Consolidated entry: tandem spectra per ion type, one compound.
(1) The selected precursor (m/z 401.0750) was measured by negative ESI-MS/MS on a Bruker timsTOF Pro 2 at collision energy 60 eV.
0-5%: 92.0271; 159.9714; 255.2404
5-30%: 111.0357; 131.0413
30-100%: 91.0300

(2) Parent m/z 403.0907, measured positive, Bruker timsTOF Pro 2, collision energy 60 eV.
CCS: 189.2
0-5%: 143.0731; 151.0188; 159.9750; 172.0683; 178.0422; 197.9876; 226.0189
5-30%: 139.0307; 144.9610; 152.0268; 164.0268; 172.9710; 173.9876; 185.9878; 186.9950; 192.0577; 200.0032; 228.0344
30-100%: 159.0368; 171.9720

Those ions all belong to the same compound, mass 402.0823 from 401.0750 as [M-H]-, 402.0834 from 403.0907 as [M+H]+.
{"formula": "C17H18Cl2F2N4O", "fragments": "from the [M-H]- precursor, 131.0413 C5H5F2N2-, 111.0357 C5H4FN2-, 91.0300 C5H3N2-", "smiles": "c1(Cl)cc(Cl)ccc1N1CCCC(NC(=O)c2cn(C)nc2C(F)F)C1"}
